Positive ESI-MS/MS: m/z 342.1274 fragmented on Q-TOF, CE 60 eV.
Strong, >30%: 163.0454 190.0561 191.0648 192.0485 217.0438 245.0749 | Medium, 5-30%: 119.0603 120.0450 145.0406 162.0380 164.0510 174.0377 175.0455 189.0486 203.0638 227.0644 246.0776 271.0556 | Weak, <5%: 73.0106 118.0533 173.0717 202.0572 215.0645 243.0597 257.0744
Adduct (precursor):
[M+H]+
Elemental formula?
C18H19N3O2S
Putative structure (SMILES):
Cc1csc(-c2ccc(NC(=O)C3CC(=O)N(C4CC4)C3)cc2)n1
